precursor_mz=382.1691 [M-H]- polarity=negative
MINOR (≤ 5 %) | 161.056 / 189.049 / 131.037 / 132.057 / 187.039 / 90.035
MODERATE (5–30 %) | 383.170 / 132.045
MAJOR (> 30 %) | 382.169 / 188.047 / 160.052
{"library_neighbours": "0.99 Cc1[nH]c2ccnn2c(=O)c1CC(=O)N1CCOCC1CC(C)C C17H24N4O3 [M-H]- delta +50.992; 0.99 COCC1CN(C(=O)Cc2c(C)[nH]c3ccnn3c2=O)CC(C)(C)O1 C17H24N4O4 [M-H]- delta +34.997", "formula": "C20H22FN5O2", "groups": "amide; aniline nitrogen; benzene ring; piperazine; pyrazole; pyrimidine; aryl fluoride", "smiles": "Cc1[nH]c2ccnn2c(=O)c1CC(=O)N1CCN(c2ccccc2F)CC1C", "instrument": "Bruker timsTOF Pro 2", "collision_energy": "stepped 20/40/60 eV", "ccs": "188.7"}
